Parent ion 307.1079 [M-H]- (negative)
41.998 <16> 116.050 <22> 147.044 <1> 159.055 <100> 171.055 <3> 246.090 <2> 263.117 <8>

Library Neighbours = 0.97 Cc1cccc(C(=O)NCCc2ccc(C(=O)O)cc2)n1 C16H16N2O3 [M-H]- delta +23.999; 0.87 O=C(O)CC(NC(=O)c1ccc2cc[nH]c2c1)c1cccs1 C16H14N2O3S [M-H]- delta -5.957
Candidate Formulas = C6H16F4N8S (-1.0 ppm), C11H13FN8O2 (+2.0 ppm), C18H16N2O3 (-3.0 ppm), C9H18FN6O3P (-3.3 ppm), C11H21F4O3P (-4.1 ppm); 23 CHNOPSFCl formulas within 5 ppm
Formula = C18H16N2O3
Fragments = 263.117 C17H15N2O-; 171.055 C10H7N2O-; 159.055 C9H7N2O-; 116.050 C8H6N-; 41.998 CNO-
Neutral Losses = CO2 (carbon dioxide) to 263.117
Smiles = O=C(NC(Cc1ccccc1)C(=O)O)c1cc2ccccc2[nH]1
Instrument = Orbitrap ID-X
Collision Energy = NCE 30%
